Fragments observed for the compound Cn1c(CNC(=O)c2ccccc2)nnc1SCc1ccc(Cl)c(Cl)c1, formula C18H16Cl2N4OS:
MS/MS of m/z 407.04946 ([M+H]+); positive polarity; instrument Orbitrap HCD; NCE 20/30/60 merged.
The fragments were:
strong (>30%): 105.03327 [C7H5O+] 158.97622 [C7H5Cl2+] 407.04908 [C18H17Cl2N4OS+]
medium (5-30%): 95.04884 285.99694 [C11H10Cl2N3S+]
weak (<5%): 53.03835 77.03830 [C6H5+]
